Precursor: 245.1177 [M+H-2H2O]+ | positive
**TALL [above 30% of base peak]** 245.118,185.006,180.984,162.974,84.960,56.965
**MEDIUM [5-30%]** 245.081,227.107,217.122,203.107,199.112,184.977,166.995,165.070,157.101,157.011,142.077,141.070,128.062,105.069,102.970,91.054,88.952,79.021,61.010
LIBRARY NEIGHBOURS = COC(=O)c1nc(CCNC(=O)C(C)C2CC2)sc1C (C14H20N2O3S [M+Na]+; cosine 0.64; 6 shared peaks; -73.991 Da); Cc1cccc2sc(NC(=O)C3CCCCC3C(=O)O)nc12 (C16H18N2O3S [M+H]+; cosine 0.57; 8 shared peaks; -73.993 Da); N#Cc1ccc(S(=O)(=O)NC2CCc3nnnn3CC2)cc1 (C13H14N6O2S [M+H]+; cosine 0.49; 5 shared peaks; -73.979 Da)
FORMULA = C15H20O5
FRAGMENTS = 203.107 C13H15O2+; 199.112 C14H15O+; 157.101 C12H13+; 142.077 C11H10+; 91.054 C7H7+
NP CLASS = Terpenoids / Sesquiterpenoids
GROUPS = lactone; alcohol
SMILES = C=C1C(=O)OC2C1CCC(C)C1(CCC(=O)O1)C2(C)O
MAIN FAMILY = Asteraceae
INSTRUMENT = Orbitrap ID-X, MSn scans merged into one pseudo-MS2
COLLISION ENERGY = stepped or merged NCE 20/30/40/60
